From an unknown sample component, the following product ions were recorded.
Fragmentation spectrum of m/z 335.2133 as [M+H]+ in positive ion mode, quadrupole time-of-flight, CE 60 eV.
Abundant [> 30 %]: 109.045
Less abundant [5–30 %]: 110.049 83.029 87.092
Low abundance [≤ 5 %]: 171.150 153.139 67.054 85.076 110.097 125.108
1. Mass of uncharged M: 334.2057
2. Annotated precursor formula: C19H28FN2O2+
3. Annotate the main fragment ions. 109.045 C7H6F+; 87.092 C4H11N2+
4. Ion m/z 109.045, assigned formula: C7H6F+
5. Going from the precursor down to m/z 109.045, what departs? C12H22N2O2
6. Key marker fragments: 109.045 = fluorobenzyl
7. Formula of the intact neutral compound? C19H27FN2O2
8. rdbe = 7
9. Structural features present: amide, alcohol, tertiary amine, benzene ring, piperazine, aryl fluoride
10. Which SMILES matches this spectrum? CC(Cc1cccc(F)c1)C(=O)N1CCN(C2CCCC2O)CC1
11. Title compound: 3-(3-fluorophenyl)-1-[4-(2-hydroxycyclopentyl)piperazin-1-yl]-2-methylpropan-1-one
